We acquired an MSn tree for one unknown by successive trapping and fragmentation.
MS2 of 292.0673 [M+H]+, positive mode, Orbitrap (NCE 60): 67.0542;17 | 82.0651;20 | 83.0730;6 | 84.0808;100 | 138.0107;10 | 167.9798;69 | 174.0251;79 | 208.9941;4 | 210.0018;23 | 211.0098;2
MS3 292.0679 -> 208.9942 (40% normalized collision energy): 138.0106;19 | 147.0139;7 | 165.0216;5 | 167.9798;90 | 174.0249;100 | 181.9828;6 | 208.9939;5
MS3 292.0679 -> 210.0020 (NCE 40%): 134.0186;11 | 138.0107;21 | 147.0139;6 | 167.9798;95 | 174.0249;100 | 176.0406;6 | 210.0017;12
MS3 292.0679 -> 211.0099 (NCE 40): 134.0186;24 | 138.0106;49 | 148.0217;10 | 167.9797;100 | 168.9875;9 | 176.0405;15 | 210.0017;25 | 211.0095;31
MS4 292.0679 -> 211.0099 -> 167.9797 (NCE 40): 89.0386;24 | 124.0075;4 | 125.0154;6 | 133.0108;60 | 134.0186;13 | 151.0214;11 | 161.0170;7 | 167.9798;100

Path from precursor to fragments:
C14H15ClN3S+ -(C5H9N)-> C9H6ClN2S+
C14H15ClN3S+ -(C5H8N)-> C9H7ClN2S+
C14H15ClN3S+ -(C5H7N)-> C9H8ClN2S+ -(CH3N2)-> C8H5ClS+
- What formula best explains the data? C14H14ClN3S
- Proposed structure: Clc1ccc(-c2csc(NN=C3CCCC3)n2)cc1
- Name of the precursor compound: CPTH2
